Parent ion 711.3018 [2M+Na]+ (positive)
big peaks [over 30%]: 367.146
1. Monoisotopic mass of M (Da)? 344.1558
2. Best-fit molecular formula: C19H24N2O2S
3. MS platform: Bruker timsTOF Pro 2
4. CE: 40 eV
5. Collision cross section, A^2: 266.9
